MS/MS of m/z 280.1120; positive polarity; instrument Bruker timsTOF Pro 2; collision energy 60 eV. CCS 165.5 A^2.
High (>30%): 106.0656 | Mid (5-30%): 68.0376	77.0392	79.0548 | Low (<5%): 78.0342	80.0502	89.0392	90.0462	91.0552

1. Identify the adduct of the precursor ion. [M+H]+
2. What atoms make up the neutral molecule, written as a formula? C13H17N3O2S
3. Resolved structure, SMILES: c1c(S(=O)(=O)Nc2ccccc2C)cnn1C(C)C
